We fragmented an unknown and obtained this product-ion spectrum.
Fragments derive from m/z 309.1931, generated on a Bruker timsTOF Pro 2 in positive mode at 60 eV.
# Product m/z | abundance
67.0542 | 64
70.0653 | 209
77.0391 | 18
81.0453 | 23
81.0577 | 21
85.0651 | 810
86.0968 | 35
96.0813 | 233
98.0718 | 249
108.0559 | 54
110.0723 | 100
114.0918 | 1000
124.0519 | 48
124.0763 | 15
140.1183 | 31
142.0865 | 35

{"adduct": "[M+H]+", "neutral_mass": "308.1848", "precursor_ion": "C15H25N4O3+", "fragments": "114.0918 C6H12NO+; 98.0718 C4H8N3+; 85.0651 C5H9O+", "formula": "C15H24N4O3", "rdbe": "6", "groups": "amide; lactam; alcohol; pyrazole", "smiles": "Cc1cc(NC(=O)CN2CCCCC(O)C2=O)nn1C(C)C", "name": "2-(3-hydroxy-2-oxoazepan-1-yl)-N-[5-methyl-1-(propan-2-yl)-1H-pyrazol-3-yl]acetamide"}
